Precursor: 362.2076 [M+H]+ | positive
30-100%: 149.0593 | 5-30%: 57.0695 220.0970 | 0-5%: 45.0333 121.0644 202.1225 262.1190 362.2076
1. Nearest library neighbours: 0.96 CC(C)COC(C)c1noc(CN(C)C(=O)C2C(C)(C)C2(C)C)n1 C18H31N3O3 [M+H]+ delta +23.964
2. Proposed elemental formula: C19H27N3O4
3. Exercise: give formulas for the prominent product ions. 149.0593 C9H9O2+; 121.0644 C8H9O+; 57.0695 C4H9+
4. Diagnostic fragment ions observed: 57.0695 = butyl cation
5. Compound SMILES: CCOc1ccccc1C(=O)N(C)Cc1nc(C(C)OCC(C)C)no1
6. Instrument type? Orbitrap ID-X
7. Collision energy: NCE 15
